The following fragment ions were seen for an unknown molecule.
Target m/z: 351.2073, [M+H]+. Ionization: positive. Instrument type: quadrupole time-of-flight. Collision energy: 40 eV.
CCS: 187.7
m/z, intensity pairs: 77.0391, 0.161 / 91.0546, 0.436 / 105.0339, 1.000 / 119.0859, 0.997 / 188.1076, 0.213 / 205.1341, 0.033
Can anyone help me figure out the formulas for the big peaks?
188.1076 C12H14NO+, 119.0859 C9H11+, 105.0339 C7H5O+
State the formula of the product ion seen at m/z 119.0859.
C9H11+
What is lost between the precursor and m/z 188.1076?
C10H13NO
Suggest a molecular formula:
C22H26N2O2
Key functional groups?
amide, benzene ring, piperidine
Structure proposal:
CC(C)(C(=O)NC1CCN(C(=O)c2ccccc2)CC1)c1ccccc1
